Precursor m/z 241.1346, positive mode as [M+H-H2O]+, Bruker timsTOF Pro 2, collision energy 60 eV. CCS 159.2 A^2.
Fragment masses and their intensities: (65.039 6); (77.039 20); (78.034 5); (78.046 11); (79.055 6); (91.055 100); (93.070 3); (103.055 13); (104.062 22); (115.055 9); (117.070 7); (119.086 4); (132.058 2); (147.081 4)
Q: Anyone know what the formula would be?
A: C15H18N2O2
Q: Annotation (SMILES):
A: Cc1noc(C)c1NC(=O)CCCc1ccccc1
